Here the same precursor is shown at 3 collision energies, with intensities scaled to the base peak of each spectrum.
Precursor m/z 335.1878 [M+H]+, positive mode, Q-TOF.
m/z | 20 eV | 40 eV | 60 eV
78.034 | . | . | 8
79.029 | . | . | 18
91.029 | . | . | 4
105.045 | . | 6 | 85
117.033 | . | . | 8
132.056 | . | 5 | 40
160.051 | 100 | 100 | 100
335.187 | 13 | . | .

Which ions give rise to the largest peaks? 160.051 C8H6N3O+, 132.056 C7H6N3+. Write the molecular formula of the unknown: C20H22N4O. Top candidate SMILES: Cc1ccccc1C1CC(C)N(C(=O)c2c(C)nn3cccnc23)C1.
